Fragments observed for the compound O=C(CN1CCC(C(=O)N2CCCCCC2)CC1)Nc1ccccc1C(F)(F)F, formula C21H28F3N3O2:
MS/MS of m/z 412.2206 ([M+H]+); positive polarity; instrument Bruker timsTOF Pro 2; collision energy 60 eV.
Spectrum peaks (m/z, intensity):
94.066(9%), 95.073(12%), 96.081(100%), 98.097(9%), 100.113(9%), 124.076(40%), 126.092(26%), 154.047(9%), 174.053(10%), 180.139(14%), 194.154(38%), 223.181(14%)
